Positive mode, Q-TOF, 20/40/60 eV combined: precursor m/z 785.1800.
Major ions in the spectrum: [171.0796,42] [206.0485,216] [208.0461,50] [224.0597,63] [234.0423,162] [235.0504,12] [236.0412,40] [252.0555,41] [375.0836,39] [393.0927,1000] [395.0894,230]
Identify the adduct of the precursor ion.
[2M+H]+
Proposed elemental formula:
C18H15ClF2N4O2
Identify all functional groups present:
amide, methoxy, benzene ring, pyridine, pyrazole, aryl fluoride, aryl chloride
Q: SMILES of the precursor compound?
COc1cc(F)c(NC(=O)c2nc(-n3nc(C)cc3C)ccc2Cl)cc1F
